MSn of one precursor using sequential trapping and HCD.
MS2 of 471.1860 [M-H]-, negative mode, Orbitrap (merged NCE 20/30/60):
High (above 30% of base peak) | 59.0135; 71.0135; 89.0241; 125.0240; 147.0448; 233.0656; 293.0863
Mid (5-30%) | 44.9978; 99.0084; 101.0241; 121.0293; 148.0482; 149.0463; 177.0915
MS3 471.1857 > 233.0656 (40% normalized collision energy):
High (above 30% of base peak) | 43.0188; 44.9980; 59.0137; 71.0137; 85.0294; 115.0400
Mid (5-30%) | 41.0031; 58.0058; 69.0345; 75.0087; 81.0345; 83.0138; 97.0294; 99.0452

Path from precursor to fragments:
C22H31O11- -(C13H18O4)-> C9H13O7-
Question: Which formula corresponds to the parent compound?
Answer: C22H32O11
Question: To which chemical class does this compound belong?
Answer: Carbohydrates and carbohydrate conjugates
Question: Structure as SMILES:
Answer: CC(C)=CCc1cc(OC2OC(COC3OCC(O)(CO)C3O)C(O)C(O)C2O)ccc1O
